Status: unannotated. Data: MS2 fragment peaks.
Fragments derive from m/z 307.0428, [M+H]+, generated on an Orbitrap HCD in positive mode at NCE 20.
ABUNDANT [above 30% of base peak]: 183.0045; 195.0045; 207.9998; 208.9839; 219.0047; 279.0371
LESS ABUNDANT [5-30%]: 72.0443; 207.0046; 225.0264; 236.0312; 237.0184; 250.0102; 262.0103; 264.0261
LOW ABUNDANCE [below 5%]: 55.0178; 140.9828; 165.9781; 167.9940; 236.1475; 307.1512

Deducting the [M+H]+ adduct from the precursor gives 307.0428 - 1.0073 = 306.0355 Da.
Mass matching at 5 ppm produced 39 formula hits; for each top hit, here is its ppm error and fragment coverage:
C10H12ClFN4O2S +0.6 ppm, 94%
C11H10N6OS2 -0.7 ppm, 95%
C9H11ClN4O6 -3.9 ppm, 85%
C8H11FN6O2S2 -4.5 ppm, 85%
C14H9F2N2O2P -4.7 ppm, 84%
Second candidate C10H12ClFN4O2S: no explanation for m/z 165.9781. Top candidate C11H10N6OS2: C7H4NS2+.
Formula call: C11H10N6OS2 | -0.7 ppm | RDBE 10
Major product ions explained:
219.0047 C10H7N2S2+, loss of CH4N4O
208.9839 C8H5N2OS2+, loss of C3H6N4
207.0046 C9H7N2S2+, loss of C2H4N4O
195.0045 C8H7N2S2+, loss of C3H4N4O
183.0045 C7H7N2S2+, loss of C4H4N4O
Structure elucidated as O=C(CCn1cnnn1)Nc1nc(-c2cccs2)cs1; its formula is C11H10N6OS2.
